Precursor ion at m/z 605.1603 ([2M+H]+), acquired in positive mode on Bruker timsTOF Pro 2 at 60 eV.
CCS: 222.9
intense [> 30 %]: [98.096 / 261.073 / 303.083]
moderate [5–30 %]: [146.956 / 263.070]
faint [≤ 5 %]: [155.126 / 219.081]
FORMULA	C12H18N2O3S2
SMILES	CC(=O)N1CCC(CNS(=O)(=O)c2cccs2)CC1
NAME	N-[(1-acetylpiperidin-4-yl)methyl]thiophene-2-sulfonamide
